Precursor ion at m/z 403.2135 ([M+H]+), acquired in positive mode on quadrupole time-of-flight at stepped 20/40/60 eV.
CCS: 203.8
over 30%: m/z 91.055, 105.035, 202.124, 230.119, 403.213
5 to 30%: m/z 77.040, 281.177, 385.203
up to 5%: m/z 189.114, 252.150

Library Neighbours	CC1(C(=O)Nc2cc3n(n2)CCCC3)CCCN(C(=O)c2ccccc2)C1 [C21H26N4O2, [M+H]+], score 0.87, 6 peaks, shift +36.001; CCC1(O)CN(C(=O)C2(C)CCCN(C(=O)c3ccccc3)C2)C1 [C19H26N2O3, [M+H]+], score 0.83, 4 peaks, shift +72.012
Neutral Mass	402.2056
Formula	C24H26N4O2
Diagnostic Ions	105.035 = benzoyl, 91.055 = benzyl/tropylium, 77.040 = phenyl
Smiles	CC1(C(=O)Nc2cnn(Cc3ccccc3)c2)CCCN(C(=O)c2ccccc2)C1
Name	1-benzoyl-N-(1-benzyl-1H-pyrazol-4-yl)-3-methylpiperidine-3-carboxamide
